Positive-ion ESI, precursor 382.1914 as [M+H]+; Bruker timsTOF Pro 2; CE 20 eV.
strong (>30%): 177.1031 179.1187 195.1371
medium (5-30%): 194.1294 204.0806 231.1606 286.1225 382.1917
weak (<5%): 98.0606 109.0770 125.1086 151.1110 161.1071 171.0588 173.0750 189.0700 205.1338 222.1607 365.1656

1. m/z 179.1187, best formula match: C10H15N2O+
2. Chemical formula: C17H27N5O3S
3. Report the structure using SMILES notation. CCn1cc(C2OCCCC2NS(=O)(=O)c2cn(CC(C)C)cn2)cn1
